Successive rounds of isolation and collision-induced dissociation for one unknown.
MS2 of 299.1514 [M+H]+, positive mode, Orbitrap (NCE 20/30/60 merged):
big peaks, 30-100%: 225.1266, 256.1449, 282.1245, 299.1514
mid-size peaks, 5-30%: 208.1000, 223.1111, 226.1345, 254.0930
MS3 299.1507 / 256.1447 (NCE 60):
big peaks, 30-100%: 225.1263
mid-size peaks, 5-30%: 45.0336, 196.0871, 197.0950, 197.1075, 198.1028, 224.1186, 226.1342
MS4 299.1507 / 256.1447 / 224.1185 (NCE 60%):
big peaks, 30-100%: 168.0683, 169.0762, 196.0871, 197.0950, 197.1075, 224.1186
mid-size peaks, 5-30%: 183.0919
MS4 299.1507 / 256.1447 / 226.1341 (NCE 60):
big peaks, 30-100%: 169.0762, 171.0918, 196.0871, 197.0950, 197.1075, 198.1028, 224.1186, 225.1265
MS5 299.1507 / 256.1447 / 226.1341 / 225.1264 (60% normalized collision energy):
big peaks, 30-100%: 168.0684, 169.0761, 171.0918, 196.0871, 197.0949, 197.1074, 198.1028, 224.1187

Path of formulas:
C16H19N4O2+, minus CHNO gives C15H18N3O+, minus CH4O gives C14H14N3+
C16H19N4O2+, minus CHNO gives C15H18N3O+, minus CH2O gives C14H16N3+, minus H gives C14H15N3+
Best-fit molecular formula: C16H18N4O2. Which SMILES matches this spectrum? COCc1cncc(-c2cnc3c(c2)CCCN3C(N)=O)c1.
